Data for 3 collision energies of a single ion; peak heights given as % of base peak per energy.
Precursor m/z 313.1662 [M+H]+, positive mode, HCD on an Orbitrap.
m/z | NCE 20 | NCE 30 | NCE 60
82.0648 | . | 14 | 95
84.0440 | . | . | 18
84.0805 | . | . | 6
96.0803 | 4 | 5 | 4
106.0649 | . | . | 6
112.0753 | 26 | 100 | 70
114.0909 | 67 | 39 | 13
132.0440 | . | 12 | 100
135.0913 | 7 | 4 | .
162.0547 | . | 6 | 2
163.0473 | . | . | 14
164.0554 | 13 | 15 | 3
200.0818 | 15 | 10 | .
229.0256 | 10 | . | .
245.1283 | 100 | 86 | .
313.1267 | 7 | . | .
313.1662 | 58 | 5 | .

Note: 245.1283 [C14H17N2O2+] is the top peak at low CE, replaced by 132.0440 [C8H6NO+] once the energy is high.
Note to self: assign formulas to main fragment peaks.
245.1283 C14H17N2O2+; 200.0818 C11H10N3O+; 132.0440 C8H6NO+; 114.0909 C6H12NO+; 112.0753 C6H10NO+; 84.0440 C4H6NO+; 82.0648 C5H8N+
Provide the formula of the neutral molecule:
C17H20N4O2
Compound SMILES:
O=C(Nc1cccc(Cn2cccn2)c1)N1C2CCC1COC2
